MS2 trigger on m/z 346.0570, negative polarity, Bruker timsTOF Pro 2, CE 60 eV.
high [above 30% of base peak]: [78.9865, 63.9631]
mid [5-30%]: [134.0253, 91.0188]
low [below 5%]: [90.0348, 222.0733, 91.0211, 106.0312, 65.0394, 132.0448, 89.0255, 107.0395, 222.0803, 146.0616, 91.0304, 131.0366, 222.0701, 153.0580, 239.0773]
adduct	[M-H]-
formula	C14H15F2NO5S
smiles	CS(=O)(=O)c1cc(NC(=O)CC2CC(F)(F)C2)cc(C(=O)O)c1
